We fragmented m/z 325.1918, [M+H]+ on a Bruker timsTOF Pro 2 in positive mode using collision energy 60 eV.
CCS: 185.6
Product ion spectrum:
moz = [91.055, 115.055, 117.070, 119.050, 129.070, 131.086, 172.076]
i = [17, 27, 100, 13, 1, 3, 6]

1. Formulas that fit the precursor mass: C17H25FN2O3 (-1.2 ppm), C20H24N2O2 (+2.3 ppm), C13H21FN8O (+7.1 ppm), C15H22F2N6 (-8.9 ppm), C14H29ClN2O4 (+9.1 ppm); 27 CHNOPSFCl formulas within 10 ppm
2. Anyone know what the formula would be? C20H24N2O2
3. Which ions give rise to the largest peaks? 172.076 C11H10NO+; 119.050 C8H7O+; 91.055 C7H7+
4. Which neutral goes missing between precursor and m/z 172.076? C9H15NO
5. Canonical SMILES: Cc1ccc(-c2cnc(CCC(=O)N(CC3CC3)C3CC3)o2)cc1
